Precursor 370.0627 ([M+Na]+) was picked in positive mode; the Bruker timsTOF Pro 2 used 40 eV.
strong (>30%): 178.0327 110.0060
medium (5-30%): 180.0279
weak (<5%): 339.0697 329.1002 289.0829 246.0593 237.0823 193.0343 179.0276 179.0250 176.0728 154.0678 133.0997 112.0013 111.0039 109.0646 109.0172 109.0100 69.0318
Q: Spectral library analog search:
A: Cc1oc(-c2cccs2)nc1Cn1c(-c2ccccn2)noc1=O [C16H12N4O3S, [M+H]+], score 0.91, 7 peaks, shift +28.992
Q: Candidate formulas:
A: C19H13N3O2S (+1.8 ppm), C12H18N3O5PS (+8.6 ppm), C11H11F6N3O3 (+8.7 ppm); 101 CHNOPSFCl formulas within 10 ppm
Q: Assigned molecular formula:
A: C19H13N3O2S
Q: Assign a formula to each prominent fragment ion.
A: 178.0327 C9H8NOS+
Q: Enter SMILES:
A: Cc1oc(-c2cccs2)nc1Cn1cc(C#N)c(=O)c2ccccc21
